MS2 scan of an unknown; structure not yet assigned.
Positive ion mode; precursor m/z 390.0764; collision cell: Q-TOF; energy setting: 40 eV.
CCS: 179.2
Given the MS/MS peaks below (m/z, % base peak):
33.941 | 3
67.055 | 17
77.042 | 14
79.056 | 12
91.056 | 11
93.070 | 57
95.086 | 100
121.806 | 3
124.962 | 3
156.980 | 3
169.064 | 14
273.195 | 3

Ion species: [M+Na]+. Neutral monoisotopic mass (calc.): 367.0865. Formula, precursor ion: C15H17F4NNaO3S+. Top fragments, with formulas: 95.086 C7H11+, 93.070 C7H9+, 67.055 C5H7+. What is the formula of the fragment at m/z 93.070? C7H9+. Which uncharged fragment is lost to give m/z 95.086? C8H6F4NNaO3S. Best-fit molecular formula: C15H17F4NO3S. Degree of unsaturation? 6. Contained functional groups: sulfonamide; benzene ring; trifluoromethyl; aryl fluoride. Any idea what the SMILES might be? C1CC1C(C1CC1)N(C)S(=O)(=O)c1c(F)cccc1OC(F)(F)F.
